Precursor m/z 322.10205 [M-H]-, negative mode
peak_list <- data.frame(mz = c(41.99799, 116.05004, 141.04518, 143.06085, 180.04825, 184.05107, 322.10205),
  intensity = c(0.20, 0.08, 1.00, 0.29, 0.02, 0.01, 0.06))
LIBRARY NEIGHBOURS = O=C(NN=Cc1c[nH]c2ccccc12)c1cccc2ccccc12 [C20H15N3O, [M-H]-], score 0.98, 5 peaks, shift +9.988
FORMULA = C18H17N3OS
SMILES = c12scc(C(=O)NN=Cc3c[nH]c4ccccc34)c1CCCC2
NAME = N'-(1H-indol-3-ylmethylene)-4,5,6,7-tetrahydro-1-benzothiophene-3-carbohydrazide
INSTRUMENT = Orbitrap ID-X
COLLISION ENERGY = NCE 45
